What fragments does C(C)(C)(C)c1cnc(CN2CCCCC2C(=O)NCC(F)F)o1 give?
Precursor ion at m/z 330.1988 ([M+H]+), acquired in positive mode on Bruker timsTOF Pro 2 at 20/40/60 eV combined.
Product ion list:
Large [over 30%]: 84.0817; 96.0814; 138.0921; 221.1657; 330.1995 | Medium [5 to 30%]: 94.0469; 94.0657; 205.1154 | Small [up to 5%]: 79.0551; 80.0506; 81.0582
Ion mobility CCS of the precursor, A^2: 180.5
